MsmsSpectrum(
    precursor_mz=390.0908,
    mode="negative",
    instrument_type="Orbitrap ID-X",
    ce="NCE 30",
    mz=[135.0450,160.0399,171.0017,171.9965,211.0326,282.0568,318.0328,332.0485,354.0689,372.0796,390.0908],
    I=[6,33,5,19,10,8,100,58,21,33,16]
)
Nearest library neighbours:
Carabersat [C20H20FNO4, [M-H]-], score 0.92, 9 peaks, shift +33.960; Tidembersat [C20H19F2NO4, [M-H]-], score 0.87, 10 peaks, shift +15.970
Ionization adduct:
[M-H]-
Suggest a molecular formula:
C20H19ClFNO4
Which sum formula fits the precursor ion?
C20H18ClFNO4-
Identify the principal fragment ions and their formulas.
372.0796 C20H16ClFNO3-; 354.0689 C20H14ClFNO2-; 282.0568 C16H9FNO3-; 160.0399 C9H6NO2-; 135.0450 C8H7O2-
What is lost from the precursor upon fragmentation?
H2O (water) to 372.0796; H4O2 (two waters) to 354.0689
Any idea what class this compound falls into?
Organoheterocyclic compounds > Benzopyrans > 1-benzopyrans
Identity:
Tonabersat
Best-matching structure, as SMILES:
C1(NC(=O)c2ccc(F)c(Cl)c2)c2cc(C(C)=O)ccc2OC(C)(C)C1O
